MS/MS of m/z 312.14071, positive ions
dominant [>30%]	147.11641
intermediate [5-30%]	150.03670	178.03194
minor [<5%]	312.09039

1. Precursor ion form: [M+H]+
2. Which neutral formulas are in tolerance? C9H19F2N7OS (-1.8 ppm), C19H21NOS (-3.1 ppm), C11H20ClF2N5O (+3.2 ppm); 17 CHNOPSFCl formulas within 5 ppm
3. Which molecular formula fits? C19H21NOS
4. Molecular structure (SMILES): CC(C)(C)c1ccc(CN2C(=O)CSc3ccccc32)cc1
5. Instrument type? Orbitrap ID-X
6. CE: 20% (normalized)
